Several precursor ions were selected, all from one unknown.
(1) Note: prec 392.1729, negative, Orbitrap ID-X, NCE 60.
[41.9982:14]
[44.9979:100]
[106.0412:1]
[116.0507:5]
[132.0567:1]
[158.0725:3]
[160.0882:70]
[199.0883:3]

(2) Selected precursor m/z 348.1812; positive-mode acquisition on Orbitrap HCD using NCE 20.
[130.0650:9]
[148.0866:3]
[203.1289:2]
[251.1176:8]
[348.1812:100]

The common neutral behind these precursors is 347.1747 from 392.1729 as [M+HCOO]-; 347.1739 from 348.1812 as [M+H]+.
1. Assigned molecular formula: C20H21N5O
2. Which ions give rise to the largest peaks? from the [M+HCOO]- precursor, 160.0882 C9H10N3-, 158.0725 C9H8N3-, 116.0507 C8H6N-, 41.9982 CNO-
3. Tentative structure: Cc1cc2ncc(CCCNC(=O)Cn3ccc4ccccc43)cn2n1
